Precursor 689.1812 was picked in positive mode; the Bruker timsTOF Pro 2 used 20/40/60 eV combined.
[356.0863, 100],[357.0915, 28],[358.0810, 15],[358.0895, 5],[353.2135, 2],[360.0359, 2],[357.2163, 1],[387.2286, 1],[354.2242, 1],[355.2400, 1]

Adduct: [2M+Na]+
What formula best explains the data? C16H19N3OS2
Main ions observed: 356.0863 C16H19N3NaOS2+
